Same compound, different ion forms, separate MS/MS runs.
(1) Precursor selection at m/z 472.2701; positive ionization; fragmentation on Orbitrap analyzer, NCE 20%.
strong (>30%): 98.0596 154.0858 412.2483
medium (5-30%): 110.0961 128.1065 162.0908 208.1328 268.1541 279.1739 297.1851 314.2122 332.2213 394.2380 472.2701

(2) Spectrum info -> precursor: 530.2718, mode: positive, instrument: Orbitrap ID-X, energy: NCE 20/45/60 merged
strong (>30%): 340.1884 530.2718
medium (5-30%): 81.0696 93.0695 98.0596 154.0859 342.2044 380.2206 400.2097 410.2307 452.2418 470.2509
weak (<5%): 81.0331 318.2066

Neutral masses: 507.2840 from 472.2701 as [M+H-2H2O]+, 507.2826 from 530.2718 as [M+Na]+.
Which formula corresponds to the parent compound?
C27H41NO8
Assigned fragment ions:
from the [M+Na]+ precursor, 470.2509 C25H37NNaO6+; 410.2307 C23H33NNaO4+; 340.1884 C19H27NNaO3+; 98.0596 C5H8NO+; 81.0696 C6H9+
Enter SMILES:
CC(=O)OC(C)C=CC(=O)NC1CC(C)C(CC=C(C)C=CC2OC(C)(O)CC3(CO3)C2O)OC1C
